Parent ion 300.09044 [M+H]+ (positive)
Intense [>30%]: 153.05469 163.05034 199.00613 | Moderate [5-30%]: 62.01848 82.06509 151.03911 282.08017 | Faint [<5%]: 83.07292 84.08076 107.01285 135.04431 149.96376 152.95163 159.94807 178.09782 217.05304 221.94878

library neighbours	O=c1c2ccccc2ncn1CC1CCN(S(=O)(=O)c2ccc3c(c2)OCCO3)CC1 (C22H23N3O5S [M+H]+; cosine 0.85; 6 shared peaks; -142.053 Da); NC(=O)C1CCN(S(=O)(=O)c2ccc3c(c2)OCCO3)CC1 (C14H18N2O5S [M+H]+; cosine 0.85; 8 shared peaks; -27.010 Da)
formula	C13H17NO5S
precursor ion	C13H18NO5S+
fragments	282.08017 C13H16NO4S+, 199.00613 C8H7O4S+, 135.04431 C8H7O2+, 84.08076 C5H10N+, 82.06509 C5H8N+
smiles	CC1(O)CCN(S(=O)(=O)c2ccc3c(c2)OCCO3)C1
instrument	Orbitrap ID-X
collision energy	NCE 30%
